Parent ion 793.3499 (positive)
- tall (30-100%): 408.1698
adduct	[2M+Na]+
formula	C21H24FN3O3
fragments	408.1698 C21H24FN3NaO3+
instrument	Bruker timsTOF Pro 2
collision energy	20 eV
ccs	258.5
